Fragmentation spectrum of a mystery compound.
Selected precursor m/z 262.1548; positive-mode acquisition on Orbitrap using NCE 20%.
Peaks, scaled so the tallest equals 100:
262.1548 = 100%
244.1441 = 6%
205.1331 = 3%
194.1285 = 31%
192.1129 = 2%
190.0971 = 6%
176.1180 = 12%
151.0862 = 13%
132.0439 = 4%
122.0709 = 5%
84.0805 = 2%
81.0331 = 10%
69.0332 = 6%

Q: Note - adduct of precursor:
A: [M+H]+
Q: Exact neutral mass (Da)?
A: 261.1477
Q: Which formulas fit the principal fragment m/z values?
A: 194.1285 C10H16N3O+; 176.1180 C10H14N3+; 151.0862 C8H11N2O+; 81.0331 C5H5O+; 69.0332 C4H5O+
Q: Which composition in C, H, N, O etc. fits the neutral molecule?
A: C14H19N3O2
Q: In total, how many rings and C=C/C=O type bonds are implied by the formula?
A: 7
Q: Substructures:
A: amide; alcohol; aniline nitrogen; pyridine; piperidine
Q: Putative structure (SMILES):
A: O=C(Nc1cccnc1N1CCC(O)CC1)C1CC1
